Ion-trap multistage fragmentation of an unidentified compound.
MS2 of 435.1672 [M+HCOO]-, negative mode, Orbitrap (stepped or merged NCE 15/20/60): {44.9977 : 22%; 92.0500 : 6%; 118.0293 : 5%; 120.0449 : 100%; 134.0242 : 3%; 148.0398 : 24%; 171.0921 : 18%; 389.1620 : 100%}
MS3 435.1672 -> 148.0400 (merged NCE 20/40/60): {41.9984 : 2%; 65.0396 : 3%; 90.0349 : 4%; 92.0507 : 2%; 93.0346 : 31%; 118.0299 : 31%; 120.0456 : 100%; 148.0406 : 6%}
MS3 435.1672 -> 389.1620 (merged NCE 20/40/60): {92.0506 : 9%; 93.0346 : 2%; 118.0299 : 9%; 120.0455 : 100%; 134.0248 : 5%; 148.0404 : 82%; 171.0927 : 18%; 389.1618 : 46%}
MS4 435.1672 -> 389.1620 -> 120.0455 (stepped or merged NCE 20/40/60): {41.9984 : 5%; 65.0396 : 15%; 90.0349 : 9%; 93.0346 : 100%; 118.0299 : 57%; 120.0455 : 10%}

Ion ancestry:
C23H23N4O5- -(C15H17N3O3)-> C8H6NO2-
C23H23N4O5- -(CH2O2)-> C22H21N4O3- -(C15H15N3O2)-> C7H6NO-
What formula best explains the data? C22H22N4O3. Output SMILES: Cc1nn(CCNC(=O)Cn2c(=O)oc3ccccc32)c(C)c1-c1ccccc1.
